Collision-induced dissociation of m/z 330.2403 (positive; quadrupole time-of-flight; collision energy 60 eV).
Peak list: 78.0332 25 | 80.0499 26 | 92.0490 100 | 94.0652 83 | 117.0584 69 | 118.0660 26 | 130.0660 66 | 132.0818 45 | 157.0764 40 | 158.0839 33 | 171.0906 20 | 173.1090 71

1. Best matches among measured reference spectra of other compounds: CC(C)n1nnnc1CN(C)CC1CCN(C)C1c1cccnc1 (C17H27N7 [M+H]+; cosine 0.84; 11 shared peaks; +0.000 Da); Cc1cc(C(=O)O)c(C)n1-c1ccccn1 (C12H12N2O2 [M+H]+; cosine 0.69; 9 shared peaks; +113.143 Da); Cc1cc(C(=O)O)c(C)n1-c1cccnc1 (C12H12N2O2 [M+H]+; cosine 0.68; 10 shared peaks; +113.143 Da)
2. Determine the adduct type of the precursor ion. [M+H]+
3. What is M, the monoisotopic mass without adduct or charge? 329.2328
4. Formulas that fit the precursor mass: C19H30F3N (0.0 ppm), C17H27N7 (+0.7 ppm), C21H31NO2 (-7.5 ppm); 11 CHNOPSFCl formulas within 10 ppm
5. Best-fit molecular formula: C17H27N7
6. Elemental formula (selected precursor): C17H28N7+
7. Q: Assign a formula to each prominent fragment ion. 173.1090 C11H13N2+, 158.0839 C10H10N2+, 157.0764 C10H9N2+, 132.0818 C9H10N+, 130.0660 C9H8N+, 117.0584 C8H7N+, 94.0652 C6H8N+, 92.0490 C6H6N+
8. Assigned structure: CCCn1nnnc1CN(C)CC1CCN(C)C1c1cccnc1
